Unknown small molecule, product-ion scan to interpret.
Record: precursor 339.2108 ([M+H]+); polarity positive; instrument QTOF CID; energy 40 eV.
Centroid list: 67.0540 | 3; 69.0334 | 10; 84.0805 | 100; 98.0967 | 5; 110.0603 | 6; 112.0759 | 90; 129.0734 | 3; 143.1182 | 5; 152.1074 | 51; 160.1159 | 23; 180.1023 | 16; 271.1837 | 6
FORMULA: C18H30N2O2S
SMILES: CCSC1CCC(N(C)C(=O)C2CCCN(C(=O)C3CC3)C2)C1
